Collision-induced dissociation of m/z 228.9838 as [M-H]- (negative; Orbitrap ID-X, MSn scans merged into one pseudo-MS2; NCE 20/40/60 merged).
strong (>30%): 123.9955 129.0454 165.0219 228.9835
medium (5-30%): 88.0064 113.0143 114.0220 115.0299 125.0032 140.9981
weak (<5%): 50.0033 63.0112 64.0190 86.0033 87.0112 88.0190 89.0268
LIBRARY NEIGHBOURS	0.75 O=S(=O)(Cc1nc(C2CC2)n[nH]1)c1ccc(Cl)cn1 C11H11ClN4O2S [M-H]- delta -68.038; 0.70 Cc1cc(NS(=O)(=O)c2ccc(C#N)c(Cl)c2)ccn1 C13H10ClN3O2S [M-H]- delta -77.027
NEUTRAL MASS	229.9917
FORMULA	C8H7ClN2O2S
CLASS	Benzothiadiazines
SMILES	CC1=NS(=O)(=O)c2cc(Cl)ccc2N1
NAME	diazoxide
